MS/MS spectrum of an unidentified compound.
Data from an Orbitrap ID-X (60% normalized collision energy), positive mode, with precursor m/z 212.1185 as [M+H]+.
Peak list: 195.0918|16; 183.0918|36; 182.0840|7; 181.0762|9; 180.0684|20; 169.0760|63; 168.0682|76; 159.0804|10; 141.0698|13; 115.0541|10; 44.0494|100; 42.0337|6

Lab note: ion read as [M+H]+, so M = 212.1185 - 1.0073 = 211.1112 Da.
The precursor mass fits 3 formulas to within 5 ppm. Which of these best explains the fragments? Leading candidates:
C13H13N3 +1.3 ppm, 97%
C10H14FN3O -4.1 ppm, 35%
C5H17N5O2S +4.4 ppm, 29%
With C13H13N3, the peak at m/z 168.0682 becomes C11H8N2+; with C10H14FN3O it stays unassigned.
In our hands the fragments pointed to C13H13N3: +1.3 ppm, RDBE 9.
Formulas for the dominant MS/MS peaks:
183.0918 C12H11N2+, loss of CH3N
180.0684 C12H8N2+, loss of CH6N
169.0760 C11H9N2+, loss of C2H5N
168.0682 C11H8N2+, loss of C2H6N
44.0494 C2H6N+, loss of C11H8N2
Cleaved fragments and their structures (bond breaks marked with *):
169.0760 *C1CC(*)c2cc3nccnc3cc21
168.0682 *C1CC(*)c2cc3nccnc3cc21
Name: Varenicline; Formula: C13H13N3; SMILES: c1cnc2cc3c(cc2n1)C1CNCC3C1
Can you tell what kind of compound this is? Benzazepines
